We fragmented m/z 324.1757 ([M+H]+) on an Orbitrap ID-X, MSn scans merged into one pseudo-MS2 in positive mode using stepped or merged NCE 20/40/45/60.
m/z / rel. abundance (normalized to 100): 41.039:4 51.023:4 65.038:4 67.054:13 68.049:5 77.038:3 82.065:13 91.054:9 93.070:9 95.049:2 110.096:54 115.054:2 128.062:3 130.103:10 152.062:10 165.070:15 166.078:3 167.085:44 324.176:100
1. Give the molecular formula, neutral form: C21H22FNO
2. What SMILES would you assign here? O=C(Cc1ccc(-c2ccccc2)cc1)N1C2CCC1CC(F)C2
